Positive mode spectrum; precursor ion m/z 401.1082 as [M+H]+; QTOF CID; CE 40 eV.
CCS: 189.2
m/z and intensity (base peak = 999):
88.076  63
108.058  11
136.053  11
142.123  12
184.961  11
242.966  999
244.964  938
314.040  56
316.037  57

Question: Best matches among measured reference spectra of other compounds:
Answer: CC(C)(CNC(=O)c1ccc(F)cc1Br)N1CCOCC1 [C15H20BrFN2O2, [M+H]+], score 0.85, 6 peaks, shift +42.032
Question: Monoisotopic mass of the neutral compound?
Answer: 400.0998
Question: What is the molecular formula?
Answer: C17H25BrN2O4
Question: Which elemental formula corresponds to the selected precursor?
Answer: C17H26BrN2O4+
Question: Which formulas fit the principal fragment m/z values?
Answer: 314.040 C13H17BrNO3+, 242.966 C9H8BrO3+, 88.076 C4H10NO+
Question: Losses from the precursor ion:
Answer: C4H9NO (morpholine) to 314.040
Question: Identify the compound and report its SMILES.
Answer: COc1cc(Br)c(OC)c(C(=O)NCC(C)(C)N2CCOCC2)c1
